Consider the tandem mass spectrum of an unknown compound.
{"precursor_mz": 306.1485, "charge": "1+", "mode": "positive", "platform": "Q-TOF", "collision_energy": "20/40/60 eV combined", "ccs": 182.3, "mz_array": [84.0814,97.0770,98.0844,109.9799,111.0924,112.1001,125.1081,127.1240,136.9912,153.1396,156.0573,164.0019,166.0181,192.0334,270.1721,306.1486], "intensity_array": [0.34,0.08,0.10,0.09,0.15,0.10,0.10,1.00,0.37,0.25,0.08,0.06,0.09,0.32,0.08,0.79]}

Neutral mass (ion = [M+H]+): 306.1485 - 1.0073 = 305.1412 Da.
10 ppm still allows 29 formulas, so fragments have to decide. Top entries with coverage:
C10H17F2N7O2 +0.1 ppm, 73%
C12H23N3O4S +1.0 ppm, 95%
C11H21FN5O2P -1.5 ppm, 71%
C15H20ClN5 +1.6 ppm, 100%
C13H16FN7O +3.9 ppm, 78%
Checked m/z 270.1721 again - fits C15H20N5+ under C15H20ClN5, nothing fits under C12H23N3O4S.
Top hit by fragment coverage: C15H20ClN5 [+1.6 ppm, RDBE 8]
Interpretation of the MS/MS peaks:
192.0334 C9H7ClN3+, loss of C6H14N2
153.1396 C9H17N2+, loss of C6H4ClN3
136.9912 C6H2ClN2+, loss of C9H19N3
127.1240 C7H15N2+, loss of C8H6ClN3
84.0814 C5H10N+, loss of C10H11ClN4
Substructure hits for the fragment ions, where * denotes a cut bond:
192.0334 *C1CN(c2ncc(C#N)cc2Cl)C1
153.1396 *CC(C*)N1CCN(CC)CC1
136.9912 *c1ncc(C#N)cc1Cl
127.1240 *C(*)N1CCN(CC)CC1
ID: CCN1CCN(C2CN(c3ncc(C#N)cc3Cl)C2)CC1  FORMULA: C15H20ClN5
